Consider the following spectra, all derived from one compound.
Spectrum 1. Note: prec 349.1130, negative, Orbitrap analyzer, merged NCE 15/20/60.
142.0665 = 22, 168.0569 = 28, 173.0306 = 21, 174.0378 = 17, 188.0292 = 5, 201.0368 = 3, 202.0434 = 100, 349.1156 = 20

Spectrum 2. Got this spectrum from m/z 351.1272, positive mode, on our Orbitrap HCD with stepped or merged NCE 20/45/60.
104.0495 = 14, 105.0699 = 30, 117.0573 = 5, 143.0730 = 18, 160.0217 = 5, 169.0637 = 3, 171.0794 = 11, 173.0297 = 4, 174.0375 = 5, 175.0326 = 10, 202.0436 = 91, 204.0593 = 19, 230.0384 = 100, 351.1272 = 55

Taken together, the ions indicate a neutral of 350.1203 from 349.1130 as [M-H]-, 350.1199 from 351.1272 as [M+H]+.
Formula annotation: C19H18N4OS. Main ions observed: from the [M+H]+ precursor, 230.0384 C11H8N3OS+, 204.0593 C10H10N3S+, 202.0436 C10H8N3S+, 143.0730 C10H9N+, 105.0699 C8H9+. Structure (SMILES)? c1(-c2ccncc2)ccc(SCC(=O)NCc2ccc(C)cc2)nn1.
